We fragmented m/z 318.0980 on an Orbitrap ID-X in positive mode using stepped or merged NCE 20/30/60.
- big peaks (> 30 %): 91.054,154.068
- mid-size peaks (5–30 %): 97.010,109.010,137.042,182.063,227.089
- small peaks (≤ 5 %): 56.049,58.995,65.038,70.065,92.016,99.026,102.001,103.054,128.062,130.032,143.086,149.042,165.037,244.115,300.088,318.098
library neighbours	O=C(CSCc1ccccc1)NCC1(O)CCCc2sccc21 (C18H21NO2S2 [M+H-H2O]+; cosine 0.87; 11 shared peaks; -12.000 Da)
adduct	[M+H]+
formula	C17H19NOS2
precursor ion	C17H20NOS2+
smiles	O=C(CSCc1ccccc1)NCC1(c2ccsc2)CC1
